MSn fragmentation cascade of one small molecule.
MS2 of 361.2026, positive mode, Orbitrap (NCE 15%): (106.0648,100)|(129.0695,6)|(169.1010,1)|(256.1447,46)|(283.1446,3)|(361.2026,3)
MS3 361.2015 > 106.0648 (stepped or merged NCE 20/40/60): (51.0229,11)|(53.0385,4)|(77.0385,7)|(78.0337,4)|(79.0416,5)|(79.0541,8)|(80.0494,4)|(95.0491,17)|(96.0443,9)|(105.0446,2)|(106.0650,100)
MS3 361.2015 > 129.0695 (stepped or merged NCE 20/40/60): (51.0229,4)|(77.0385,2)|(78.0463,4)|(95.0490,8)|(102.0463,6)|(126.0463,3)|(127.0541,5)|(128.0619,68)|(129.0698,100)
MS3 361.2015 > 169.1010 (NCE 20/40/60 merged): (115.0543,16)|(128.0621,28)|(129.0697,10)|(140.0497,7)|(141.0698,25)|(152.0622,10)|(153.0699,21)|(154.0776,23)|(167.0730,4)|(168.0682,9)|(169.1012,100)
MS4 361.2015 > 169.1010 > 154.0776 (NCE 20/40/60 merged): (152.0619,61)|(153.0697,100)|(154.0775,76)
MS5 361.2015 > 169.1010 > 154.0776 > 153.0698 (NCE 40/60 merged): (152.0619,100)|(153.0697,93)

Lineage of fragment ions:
C22H25N4O+ -(C15H17N3O)-> C7H8N+
C22H25N4O+ -(C12H16N4O)-> C10H9+
ADDUCT	[M+H]+
FORMULA	C22H24N4O
SMILES	Cc1ccccc1C1(C(=O)Nc2ccn(CCc3ccncc3)n2)CCC1
